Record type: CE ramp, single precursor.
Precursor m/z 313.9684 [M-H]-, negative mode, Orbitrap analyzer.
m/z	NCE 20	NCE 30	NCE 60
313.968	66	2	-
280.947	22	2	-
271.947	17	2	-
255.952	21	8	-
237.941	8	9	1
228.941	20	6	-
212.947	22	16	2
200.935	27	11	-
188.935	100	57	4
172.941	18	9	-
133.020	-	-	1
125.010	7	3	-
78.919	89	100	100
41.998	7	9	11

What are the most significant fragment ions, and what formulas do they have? 280.947 C9H3BrFN4O-; 228.941 C7H3BrFN2O-; 212.947 C7H3BrFN2-; 172.941 C6H3BrF-; 78.919 Br-; 41.998 CNO-
Proposed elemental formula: C9H7BrFN5O2
Identify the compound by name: IDO-IN-1
Compound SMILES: Nc1nonc1C(=Nc1ccc(F)c(Br)c1)NO
